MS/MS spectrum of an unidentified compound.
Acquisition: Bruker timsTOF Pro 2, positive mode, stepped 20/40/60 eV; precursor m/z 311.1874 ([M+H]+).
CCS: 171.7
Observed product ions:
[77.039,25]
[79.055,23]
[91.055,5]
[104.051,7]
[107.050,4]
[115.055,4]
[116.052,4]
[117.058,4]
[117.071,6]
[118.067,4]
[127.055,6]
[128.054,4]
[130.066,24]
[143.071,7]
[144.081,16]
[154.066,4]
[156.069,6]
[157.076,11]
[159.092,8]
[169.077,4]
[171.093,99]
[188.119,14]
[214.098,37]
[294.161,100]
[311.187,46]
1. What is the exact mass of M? 310.1794
2. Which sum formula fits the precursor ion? C18H23N4O+
3. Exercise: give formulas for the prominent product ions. 294.161 C18H20N3O+, 214.098 C12H12N3O+, 171.093 C11H11N2+
4. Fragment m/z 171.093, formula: C11H11N2+
5. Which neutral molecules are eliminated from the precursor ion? H3N (ammonia) to 294.161
6. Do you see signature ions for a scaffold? 77.039 = phenyl
7. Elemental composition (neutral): C18H22N4O
8. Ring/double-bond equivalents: 10
9. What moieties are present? amide; primary amine; benzene ring; pyrazole
10. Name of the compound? rac-(1R,2R,4S,5S)-4-amino-N-[2-(1-phenyl-1H-pyrazol-5-yl)ethyl]bicyclo[3.1.0]hexane-2-carboxamide
11. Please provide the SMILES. NC1CC(C(=O)NCCc2ccnn2-c2ccccc2)C2CC12
